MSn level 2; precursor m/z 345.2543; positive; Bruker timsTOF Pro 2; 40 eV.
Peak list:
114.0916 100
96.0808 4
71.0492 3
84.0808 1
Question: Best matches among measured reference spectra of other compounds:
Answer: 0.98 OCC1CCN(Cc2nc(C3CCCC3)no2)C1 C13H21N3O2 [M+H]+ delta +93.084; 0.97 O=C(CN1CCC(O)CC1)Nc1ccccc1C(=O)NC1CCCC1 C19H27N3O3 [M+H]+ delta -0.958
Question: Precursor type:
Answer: [M+H]+
Question: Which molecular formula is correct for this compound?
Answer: C21H32N2O2
Question: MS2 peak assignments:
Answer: 114.0916 C6H12NO+, 96.0808 C6H10N+
Question: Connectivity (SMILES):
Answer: C(Cc1ccc(C)cc1)C1CCN(C(=O)CN2CCC(CO)C2)CC1
